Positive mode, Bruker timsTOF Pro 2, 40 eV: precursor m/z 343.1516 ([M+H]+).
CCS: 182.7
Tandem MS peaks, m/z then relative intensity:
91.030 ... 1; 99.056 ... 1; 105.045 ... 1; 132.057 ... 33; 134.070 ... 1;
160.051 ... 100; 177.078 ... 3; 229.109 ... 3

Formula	C16H18N6O3
Smiles	C1OCC(Oc2cnn(C)c2)C1NC(=O)c1cnc2c(c1)ncn2C
